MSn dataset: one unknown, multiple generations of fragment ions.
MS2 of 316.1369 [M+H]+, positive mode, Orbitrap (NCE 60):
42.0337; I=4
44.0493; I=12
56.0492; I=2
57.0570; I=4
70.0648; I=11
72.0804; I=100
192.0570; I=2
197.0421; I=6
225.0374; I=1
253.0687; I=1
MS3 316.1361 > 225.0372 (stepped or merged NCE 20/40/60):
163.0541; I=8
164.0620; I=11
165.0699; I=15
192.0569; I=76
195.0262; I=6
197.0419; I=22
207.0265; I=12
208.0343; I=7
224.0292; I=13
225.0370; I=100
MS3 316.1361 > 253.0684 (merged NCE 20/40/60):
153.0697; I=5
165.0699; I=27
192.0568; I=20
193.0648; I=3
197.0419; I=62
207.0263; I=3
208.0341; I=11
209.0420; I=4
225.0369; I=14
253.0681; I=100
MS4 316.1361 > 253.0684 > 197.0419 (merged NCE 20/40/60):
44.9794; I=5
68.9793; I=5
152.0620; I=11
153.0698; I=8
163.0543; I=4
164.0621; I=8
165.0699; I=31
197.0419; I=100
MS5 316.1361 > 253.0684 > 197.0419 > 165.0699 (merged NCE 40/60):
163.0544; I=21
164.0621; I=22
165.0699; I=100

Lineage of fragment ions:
C18H22NO2S+ -(C4H13NO)-> C14H9OS+
C18H22NO2S+ -(C2H9NO)-> C16H13OS+ -(C3H4O)-> C13H9S+ -(S)-> C13H9+
{"formula": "C18H21NO2S", "smiles": "CN(C)CCOc1cccc2c1Sc1ccccc1CC2O", "name": "6-[2-(dimethylamino)ethoxy]-10,11-dihydrodibenzo[b,f]thiepin-10-ol"}
